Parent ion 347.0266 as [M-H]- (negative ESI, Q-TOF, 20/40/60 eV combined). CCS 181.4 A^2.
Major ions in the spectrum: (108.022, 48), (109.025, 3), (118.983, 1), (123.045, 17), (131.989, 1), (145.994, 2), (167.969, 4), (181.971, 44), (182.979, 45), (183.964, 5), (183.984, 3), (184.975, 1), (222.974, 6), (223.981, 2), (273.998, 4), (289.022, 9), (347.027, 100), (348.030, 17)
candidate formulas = C11H16ClF2O6P (-0.7 ppm), C16H13ClN2O3S (+1.0 ppm), C14H15ClF2N2S2 (+1.6 ppm), C13H13FO8S (+6.8 ppm); 133 CHNOPSFCl formulas within 10 ppm
formula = C16H13ClN2O3S
smiles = COc1ccccc1OCC(=O)Nc1nc2ccc(Cl)cc2s1
